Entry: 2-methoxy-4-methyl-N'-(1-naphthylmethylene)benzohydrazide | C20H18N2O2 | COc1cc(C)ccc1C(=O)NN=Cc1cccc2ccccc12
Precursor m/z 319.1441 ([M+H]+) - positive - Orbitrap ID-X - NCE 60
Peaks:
(91.0540,15)  (93.0697,3)  (106.0411,5)  (109.0646,5)  (119.0492,2)  (119.0603,4)  (121.0647,3)  (145.0648,4)  (149.0597,100)  (154.0652,11)  (155.0604,6)
